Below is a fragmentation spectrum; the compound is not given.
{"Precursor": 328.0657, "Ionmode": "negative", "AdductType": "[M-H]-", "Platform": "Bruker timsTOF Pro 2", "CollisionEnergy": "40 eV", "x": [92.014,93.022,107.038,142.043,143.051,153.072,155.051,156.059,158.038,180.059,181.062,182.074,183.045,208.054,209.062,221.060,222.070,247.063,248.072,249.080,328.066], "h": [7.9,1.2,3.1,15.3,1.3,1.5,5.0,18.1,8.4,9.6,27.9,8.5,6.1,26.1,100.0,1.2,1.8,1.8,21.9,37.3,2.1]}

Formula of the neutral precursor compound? C17H15NO4S. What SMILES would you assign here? c12ccccc1c(S(=O)(=O)Nc1cccc(O)c1)ccc2OC.
